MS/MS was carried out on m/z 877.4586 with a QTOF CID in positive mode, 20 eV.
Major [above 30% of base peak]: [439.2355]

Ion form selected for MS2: [2M+H]+. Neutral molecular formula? C24H30N4O4.
